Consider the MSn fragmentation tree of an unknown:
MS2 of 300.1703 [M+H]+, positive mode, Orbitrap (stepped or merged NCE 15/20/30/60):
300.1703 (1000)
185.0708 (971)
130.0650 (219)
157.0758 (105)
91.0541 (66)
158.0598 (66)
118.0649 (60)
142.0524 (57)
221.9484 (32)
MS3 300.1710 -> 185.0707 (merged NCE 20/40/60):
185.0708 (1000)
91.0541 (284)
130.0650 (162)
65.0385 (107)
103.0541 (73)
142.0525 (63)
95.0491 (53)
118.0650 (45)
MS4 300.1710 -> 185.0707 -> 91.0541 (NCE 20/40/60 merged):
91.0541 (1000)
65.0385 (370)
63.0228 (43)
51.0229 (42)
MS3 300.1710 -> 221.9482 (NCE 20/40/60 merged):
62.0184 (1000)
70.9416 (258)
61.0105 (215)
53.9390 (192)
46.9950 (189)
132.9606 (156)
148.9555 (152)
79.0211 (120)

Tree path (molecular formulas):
C17H22N3O2+ -(C6H13NO)-> C11H9N2O+ -(C4H2N2O)-> C7H7+
1. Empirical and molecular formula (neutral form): C17H21N3O2
2. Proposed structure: Cc1ccccc1-n1cc(C(=O)NCC2CCCOC2)cn1
